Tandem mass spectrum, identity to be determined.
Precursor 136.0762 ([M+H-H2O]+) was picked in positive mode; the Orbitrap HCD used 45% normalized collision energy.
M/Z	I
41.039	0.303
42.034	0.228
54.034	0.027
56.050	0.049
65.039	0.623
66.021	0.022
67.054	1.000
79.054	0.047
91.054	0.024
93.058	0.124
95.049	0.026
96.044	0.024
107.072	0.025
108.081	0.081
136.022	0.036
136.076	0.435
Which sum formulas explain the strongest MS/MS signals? 108.081 C7H10N+; 93.058 C6H7N+; 79.054 C6H7+
Identify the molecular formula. C8H11NO2
Ring/double-bond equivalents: 4
Key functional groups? carboxylic acid
Translate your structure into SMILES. Cc1cc(C(=O)O)c(C)n1C
